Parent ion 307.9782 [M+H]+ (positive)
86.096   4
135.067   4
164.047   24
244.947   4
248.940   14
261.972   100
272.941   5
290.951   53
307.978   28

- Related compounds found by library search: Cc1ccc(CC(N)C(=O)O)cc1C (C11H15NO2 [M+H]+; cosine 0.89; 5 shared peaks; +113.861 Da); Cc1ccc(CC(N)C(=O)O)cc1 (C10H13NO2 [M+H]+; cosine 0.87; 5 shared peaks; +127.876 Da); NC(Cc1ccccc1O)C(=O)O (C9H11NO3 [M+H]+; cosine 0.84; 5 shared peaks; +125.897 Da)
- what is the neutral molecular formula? C9H10INO3
- Compound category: Amino acids, peptides, and analogues
- Assign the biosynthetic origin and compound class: Amino acids and Peptides / Small peptides
- Functional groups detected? carboxylic acid; phenol; primary amine; benzene ring
- Give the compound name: 3-Iodo-L-tyrosine
- Putative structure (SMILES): NC(Cc1ccc(O)c(I)c1)C(=O)O
- Source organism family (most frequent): Hominidae
- Instrument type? Orbitrap ID-X
- Collision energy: NCE 15
